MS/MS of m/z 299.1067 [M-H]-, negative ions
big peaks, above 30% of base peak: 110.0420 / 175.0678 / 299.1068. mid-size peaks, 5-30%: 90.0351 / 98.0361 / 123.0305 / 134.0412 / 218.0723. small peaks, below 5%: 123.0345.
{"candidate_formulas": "C12H22ClFO5 (0.0 ppm), C14H13FN6O (+1.6 ppm), C10H22Cl2N4O2 (+6.6 ppm), C9H19F2N4O3P (-7.7 ppm); 44 CHNOPSFCl formulas within 10 ppm", "formula": "C14H13FN6O", "groups": "amide, benzene ring, pyrazole, aryl fluoride", "smiles": "Cc1cc(C(=O)NCc2nnc[nH]2)nn1-c1cccc(F)c1", "instrument": "Bruker timsTOF Pro 2", "collision_energy": "stepped 20/40/60 eV", "ccs": "181.8"}
